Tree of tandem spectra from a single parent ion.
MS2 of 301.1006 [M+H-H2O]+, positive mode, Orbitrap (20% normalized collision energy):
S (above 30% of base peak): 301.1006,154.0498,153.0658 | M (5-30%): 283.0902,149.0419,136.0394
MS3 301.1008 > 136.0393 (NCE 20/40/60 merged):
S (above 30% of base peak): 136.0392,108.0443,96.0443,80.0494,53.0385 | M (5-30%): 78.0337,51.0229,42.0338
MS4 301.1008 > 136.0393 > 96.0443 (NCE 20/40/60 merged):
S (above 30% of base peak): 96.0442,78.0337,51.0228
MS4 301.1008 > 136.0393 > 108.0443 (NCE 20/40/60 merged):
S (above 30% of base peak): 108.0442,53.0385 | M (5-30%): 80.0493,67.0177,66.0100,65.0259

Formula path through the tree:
C16H17N2O2S+ -(C9H11NS)-> C7H6NO2+ -(C2O)-> C5H6NO+
C16H17N2O2S+ -(C9H11NS)-> C7H6NO2+ -(CO)-> C6H6NO+
Question: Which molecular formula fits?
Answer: C16H18N2O3S
Question: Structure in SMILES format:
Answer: Cn1cccc(C(=O)NCC2(O)CCCc3sccc32)c1=O
